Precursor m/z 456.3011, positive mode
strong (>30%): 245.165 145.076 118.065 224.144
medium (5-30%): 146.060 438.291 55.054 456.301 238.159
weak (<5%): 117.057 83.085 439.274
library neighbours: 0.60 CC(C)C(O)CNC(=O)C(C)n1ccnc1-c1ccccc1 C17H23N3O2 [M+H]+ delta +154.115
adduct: [M+H]+
formula: C30H37N3O
fragments: 245.165 C15H21N2O+, 224.144 C16H18N+, 146.060 C9H8NO+, 145.076 C9H9N2+, 118.065 C8H8N+
smiles: CCCc1ccc(-c2ccc(N(CC(N)C(C)CC)C(=O)C3CC3c3ccccn3)cc2)cc1
name: (1R,2R)-2-PCCA
instrument: Orbitrap ID-X
collision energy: NCE 20/30/60 merged
